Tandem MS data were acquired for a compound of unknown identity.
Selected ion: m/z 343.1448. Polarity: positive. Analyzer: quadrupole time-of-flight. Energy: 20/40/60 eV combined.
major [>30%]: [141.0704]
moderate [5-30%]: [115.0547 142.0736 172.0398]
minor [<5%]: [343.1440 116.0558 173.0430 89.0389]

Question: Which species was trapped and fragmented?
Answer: [M+H]+
Question: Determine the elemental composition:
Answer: C22H18N2O2
Question: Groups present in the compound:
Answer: amide, benzene ring
Question: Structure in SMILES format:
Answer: CN(Cc1cccc2ccccc12)C(=O)c1ccc(-c2cnco2)cc1
